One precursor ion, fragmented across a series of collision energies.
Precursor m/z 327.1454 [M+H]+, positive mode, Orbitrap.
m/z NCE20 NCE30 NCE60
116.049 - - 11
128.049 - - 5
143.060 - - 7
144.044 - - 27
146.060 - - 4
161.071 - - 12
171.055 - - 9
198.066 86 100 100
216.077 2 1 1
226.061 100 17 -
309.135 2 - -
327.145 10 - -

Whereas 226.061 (C12H8N3O2+) is the most intense fragment under gentle conditions, 198.066 (C11H8N3O+) prevails under harsh ones.
fragments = 226.061 C12H8N3O2+, 198.066 C11H8N3O+, 116.049 C8H6N+
formula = C17H18N4O3
smiles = C(NC(=O)Cn1c(-c2nnco2)cc2ccccc21)C1CCCO1
